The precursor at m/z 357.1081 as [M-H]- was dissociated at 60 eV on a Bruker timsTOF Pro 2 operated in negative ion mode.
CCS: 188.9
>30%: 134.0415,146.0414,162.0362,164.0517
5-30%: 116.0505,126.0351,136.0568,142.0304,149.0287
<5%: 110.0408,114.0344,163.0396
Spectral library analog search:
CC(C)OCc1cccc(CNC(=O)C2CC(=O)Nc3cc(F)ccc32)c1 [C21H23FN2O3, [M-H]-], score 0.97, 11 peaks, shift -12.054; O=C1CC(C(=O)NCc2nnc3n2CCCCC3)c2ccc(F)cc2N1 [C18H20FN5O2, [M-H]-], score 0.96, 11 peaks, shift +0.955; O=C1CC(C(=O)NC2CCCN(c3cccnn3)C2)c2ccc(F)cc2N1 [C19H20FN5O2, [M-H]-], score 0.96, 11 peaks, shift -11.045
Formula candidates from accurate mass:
C12H19N6O5P (-0.2 ppm), C19H19FN2O2S (+0.7 ppm), C11H18N8O4S (-5.0 ppm), C11H15F5N6O2 (-6.4 ppm), C19H14N6O2 (-6.8 ppm); 97 CHNOPSFCl formulas within 10 ppm
Determine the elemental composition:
C19H19FN2O2S
Which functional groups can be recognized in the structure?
amide, lactam, benzene ring, thiophene, aryl fluoride
Structure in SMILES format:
Cc1c(NC(=O)C2CC(=O)Nc3cc(F)ccc32)sc2c1CCCC2
Assigned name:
7-fluoro-N-(3-methyl-4,5,6,7-tetrahydro-1-benzothiophen-2-yl)-2-oxo-1,2,3,4-tetrahydroquinoline-4-carboxamide
